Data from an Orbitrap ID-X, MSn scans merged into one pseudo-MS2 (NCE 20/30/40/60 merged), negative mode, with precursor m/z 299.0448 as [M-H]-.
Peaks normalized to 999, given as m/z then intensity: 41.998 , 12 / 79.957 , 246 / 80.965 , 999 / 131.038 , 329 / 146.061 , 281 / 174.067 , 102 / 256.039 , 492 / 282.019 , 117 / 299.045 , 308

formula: C10H12N4O5S
smiles: OS(=O)(=O)C1Cc2cc(N=NC(N)=O)c(O)cc2N1C
name: Carbazochrome sulfonic acid
